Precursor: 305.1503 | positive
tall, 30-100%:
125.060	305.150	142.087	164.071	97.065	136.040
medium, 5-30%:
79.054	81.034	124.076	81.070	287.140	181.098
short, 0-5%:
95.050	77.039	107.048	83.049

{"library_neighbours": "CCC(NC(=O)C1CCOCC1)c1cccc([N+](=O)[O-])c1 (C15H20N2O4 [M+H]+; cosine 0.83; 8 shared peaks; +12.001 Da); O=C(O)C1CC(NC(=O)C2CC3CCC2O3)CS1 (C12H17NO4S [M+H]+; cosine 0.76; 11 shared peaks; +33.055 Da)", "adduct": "[M+H]+", "neutral_mass": "304.1423", "formula": "C16H20N2O4", "fragments": "164.071 C9H10NO2+; 142.087 C7H12NO2+; 136.040 C7H6NO2+; 125.060 C7H9O2+; 97.065 C6H9O+", "rdbe": "8", "smiles": "C(C)C(NC(=O)C1CC2CCC1O2)c1cccc([N+](=O)[O-])c1", "instrument": "Bruker timsTOF Pro 2", "collision_energy": "20 eV", "ccs": "174.8"}
